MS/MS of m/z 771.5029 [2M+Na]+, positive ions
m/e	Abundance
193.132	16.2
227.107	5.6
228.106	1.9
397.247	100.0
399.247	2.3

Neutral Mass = 374.2569
Formula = C22H34N2O3
Fragments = 397.247 C22H34N2NaO3+; 227.107 C15H15O2+; 193.132 C9H18N2NaO+
Groups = amide, phenol, benzene ring, piperidine
Smiles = CC(C)C(=O)N1CCC(NC(=O)c2cc(C(C)C)cc(C(C)C)c2O)CC1
Instrument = Bruker timsTOF Pro 2
Collision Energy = stepped 20/40/60 eV
Ccs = 286.0
